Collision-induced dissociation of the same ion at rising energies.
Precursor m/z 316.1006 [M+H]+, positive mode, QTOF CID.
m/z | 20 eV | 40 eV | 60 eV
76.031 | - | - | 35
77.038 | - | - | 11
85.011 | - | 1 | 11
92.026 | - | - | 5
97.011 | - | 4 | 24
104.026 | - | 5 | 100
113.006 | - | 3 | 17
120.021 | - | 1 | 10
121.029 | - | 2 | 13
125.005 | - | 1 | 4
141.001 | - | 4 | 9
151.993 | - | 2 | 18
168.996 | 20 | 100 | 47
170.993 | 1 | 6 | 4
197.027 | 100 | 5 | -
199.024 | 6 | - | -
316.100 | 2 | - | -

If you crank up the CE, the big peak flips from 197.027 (C9H9O3S+) to 104.026 (C7H4O+).
{"fragments": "197.027 C9H9O3S+; 168.996 C7H5O3S+; 151.993 C7H4O2S+; 113.006 C5H5OS+; 104.026 C7H4O+; 97.011 C5H5S+; 77.038 C6H5+; 76.031 C6H4+", "formula": "C17H17NO3S", "smiles": "CCS(=O)(=O)c1ccccc1C(=O)N1CCc2ccccc21"}
